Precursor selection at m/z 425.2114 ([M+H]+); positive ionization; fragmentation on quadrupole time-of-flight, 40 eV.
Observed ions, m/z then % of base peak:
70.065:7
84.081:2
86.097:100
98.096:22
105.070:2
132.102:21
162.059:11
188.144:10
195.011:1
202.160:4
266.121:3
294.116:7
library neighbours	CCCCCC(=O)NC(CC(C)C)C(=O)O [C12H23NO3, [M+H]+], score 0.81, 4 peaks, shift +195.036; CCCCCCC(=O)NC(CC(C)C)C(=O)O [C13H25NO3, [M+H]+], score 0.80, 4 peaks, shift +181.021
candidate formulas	C21H32N2O5S (+2.2 ppm), C24H28F4O2 (+3.7 ppm), C12H31F2N6O6P (+7.2 ppm); 125 CHNOPSFCl formulas within 10 ppm
formula	C21H32N2O5S
precursor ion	C21H33N2O5S+
fragments	294.116 C15H20NO3S+, 202.160 C14H20N+, 188.144 C13H18N+, 162.059 C6H12NO2S+, 132.102 C6H14NO2+, 98.096 C6H12N+, 86.097 C5H12N+, 70.065 C4H8N+
smiles	CC(C)CC(NC(=O)CCc1ccc(S(=O)(=O)N2CCCCCC2)cc1)C(=O)O
